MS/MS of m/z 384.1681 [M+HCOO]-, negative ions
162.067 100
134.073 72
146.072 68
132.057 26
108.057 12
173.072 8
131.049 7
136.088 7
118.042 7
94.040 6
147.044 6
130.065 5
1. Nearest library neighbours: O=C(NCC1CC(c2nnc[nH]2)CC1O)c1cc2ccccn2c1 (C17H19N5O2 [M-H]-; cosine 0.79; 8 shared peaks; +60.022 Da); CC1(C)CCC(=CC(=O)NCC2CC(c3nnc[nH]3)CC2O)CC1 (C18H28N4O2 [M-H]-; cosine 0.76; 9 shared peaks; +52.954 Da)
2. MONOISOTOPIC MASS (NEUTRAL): 339.1695
3. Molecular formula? C18H21N5O2
4. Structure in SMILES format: Cn1cc(C(=O)NCC2CC(c3nnc[nH]3)CC2O)c2ccccc21
5. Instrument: Bruker timsTOF Pro 2
6. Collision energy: 60 eV
7. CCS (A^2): 189.1
